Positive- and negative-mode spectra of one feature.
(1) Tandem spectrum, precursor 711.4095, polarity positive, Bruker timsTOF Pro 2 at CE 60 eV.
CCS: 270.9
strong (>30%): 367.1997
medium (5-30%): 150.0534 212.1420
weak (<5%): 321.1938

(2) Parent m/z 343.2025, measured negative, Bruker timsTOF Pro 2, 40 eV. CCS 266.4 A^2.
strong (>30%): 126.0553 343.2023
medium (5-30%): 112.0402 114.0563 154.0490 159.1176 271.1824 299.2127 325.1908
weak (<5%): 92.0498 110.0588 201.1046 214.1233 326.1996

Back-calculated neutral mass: 344.2101 from 711.4095 as [2M+Na]+; 344.2098 from 343.2025 as [M-H]-.
Formula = C20H28N2O3
Fragments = from the [M-H]- precursor, 325.1908 C20H25N2O2-, 299.2127 C19H27N2O-, 271.1824 C17H23N2O-, 126.0553 C6H8NO2-, 114.0563 C5H8NO2-
Smiles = O=C(CN1CCCC1C(=O)O)NCC1(c2ccccc2)CCCCC1
Name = (2R)-1-({[(1-phenylcyclohexyl)methyl]carbamoyl}methyl)pyrrolidine-2-carboxylic acid
